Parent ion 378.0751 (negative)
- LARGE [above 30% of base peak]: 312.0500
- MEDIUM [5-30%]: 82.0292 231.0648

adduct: [M+Cl]-
formula: C18H17NO6
rdbe: 11
np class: Polyketides > Aromatic polyketides > Usnic acid and derivatives
smiles: CC(=O)c1c(O)c(C)c(O)c2c1OC1=CC(=O)C(=C(C)N)C(=O)C12C
name: Usenamine A
reported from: Dolichousnea longissima
instrument: Orbitrap ID-X
collision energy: NCE 60
